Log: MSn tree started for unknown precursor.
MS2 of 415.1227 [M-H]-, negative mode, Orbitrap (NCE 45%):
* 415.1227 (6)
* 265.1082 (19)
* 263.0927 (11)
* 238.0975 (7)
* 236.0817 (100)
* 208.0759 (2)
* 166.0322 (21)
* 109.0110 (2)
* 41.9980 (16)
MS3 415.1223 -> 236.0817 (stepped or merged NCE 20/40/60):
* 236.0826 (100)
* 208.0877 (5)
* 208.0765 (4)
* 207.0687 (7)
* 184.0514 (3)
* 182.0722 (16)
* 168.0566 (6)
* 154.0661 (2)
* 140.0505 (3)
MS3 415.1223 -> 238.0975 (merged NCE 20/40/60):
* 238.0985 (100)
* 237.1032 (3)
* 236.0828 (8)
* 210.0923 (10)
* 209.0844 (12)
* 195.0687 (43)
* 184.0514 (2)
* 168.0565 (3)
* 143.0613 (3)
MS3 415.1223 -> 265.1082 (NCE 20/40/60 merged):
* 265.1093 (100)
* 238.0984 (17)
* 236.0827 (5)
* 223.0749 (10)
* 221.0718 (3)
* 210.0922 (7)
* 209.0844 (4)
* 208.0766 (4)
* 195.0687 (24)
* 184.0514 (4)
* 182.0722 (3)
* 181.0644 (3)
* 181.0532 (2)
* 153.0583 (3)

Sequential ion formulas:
C23H19N4O2S- -(C9H9NOS)-> C14H10N3O-
C23H19N4O2S- -(C9H7NOS)-> C14H12N3O-
C23H19N4O2S- -(C8H6OS)-> C15H13N4O-
FORMULA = C23H20N4O2S
SMILES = c1ccc(SCC(=O)N2CCc3nc4cc(-c5ccccc5)[nH]n4c(=O)c3C2)cc1
